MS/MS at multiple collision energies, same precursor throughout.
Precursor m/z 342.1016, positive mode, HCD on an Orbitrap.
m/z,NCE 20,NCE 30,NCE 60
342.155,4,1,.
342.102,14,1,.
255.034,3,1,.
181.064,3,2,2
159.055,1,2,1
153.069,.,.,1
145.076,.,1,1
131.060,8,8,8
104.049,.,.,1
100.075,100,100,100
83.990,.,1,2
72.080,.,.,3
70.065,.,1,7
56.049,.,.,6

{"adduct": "[M+H]+", "fragments": "100.075 C5H10NO+", "formula": "C16H15N5O2S", "smiles": "c1ccc2oc(-c3nn4c(CN5CCOCC5)nnc4s3)cc2c1"}
